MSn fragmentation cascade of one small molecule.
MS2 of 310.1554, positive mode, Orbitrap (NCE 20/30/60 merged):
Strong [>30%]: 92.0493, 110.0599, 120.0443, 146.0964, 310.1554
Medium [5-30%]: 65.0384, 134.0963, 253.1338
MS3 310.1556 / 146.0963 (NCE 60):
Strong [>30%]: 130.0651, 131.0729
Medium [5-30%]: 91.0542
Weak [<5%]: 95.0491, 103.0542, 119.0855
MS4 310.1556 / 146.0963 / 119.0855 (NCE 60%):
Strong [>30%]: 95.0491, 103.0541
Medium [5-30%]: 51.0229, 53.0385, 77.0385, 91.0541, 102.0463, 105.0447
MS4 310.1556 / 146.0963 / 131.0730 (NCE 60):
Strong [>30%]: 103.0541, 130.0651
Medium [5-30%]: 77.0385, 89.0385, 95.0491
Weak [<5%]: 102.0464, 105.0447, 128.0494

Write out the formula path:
C18H20N3O2+, minus C8H8N2O2 gives C10H12N+, minus CHN gives C9H11+
C18H20N3O2+, minus C8H8N2O2 gives C10H12N+, minus CH3 gives C9H9N+
{"adduct": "[M+H]+", "formula": "C18H19N3O2", "smiles": "Cc1ccc(N2CCN(C(=O)c3ccc(C)nc3)CC2=O)cc1"}
